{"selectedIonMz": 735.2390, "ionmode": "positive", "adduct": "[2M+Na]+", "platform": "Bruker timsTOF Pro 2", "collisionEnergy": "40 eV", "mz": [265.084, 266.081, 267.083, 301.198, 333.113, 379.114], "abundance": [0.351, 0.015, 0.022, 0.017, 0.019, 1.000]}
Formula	C15H21ClN4O4
Fragments	379.114 C15H21ClN4NaO4+
